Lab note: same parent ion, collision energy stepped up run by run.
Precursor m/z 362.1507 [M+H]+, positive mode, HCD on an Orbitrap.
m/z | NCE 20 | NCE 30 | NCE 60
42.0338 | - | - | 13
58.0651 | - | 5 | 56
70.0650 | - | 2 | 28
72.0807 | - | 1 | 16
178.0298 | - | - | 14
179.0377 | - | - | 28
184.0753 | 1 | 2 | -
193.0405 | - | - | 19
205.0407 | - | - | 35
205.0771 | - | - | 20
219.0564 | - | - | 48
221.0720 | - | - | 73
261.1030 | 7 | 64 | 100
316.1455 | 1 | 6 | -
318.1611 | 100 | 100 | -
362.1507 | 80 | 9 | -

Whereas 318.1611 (C17H21FN3O2+) is the most intense fragment under gentle conditions, 261.1030 (C14H14FN2O2+) prevails under harsh ones.
{"fragments": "318.1611 C17H21FN3O2+; 261.1030 C14H14FN2O2+; 221.0720 C11H10FN2O2+; 219.0564 C11H8FN2O2+; 205.0771 C11H10FN2O+; 205.0407 C10H6FN2O2+; 193.0405 C9H6FN2O2+; 179.0377 C9H6FNO2+", "formula": "C18H20FN3O4", "name": "Levofloxacin", "smiles": "CC1COc2c(N3CCN(C)CC3)c(F)cc3c(=O)c(C(=O)O)cn1c23", "reported_from": "Streptomyces hygroscopicus"}
